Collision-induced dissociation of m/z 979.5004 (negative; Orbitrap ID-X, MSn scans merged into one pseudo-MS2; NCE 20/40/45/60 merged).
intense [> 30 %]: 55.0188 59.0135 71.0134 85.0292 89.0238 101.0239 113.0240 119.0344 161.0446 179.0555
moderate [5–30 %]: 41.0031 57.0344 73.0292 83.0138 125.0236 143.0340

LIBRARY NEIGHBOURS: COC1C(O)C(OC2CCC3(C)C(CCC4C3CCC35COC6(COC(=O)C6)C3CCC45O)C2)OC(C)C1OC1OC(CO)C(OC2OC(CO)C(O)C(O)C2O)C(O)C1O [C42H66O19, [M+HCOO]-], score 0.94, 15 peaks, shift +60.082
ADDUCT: [M+Cl]-
FORMULA: C48H80O18
PRECURSOR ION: C48H80ClO18-
FRAGMENTS: 101.0239 C4H5O3-; 89.0238 C3H5O3-; 71.0134 C3H3O2-
DIAGNOSTIC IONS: 113.0240 = hexuronic-acid or hexose ring fragment; 59.0135 = acetate or sugar cross-ring ion
GROUPS: alcohol, glycoside
SMILES: CC1OC(OC2C(COC3OC(CO)C(O)C(O)C3O)OC(OC3CCC4(C)C(CCC5(C)C4CC=C4C6CC(C)(C)CCC6(CO)C(O)CC45C)C3(C)CO)C(O)C2O)C(O)C(O)C1O
NAME: Nepasaikosaponin k
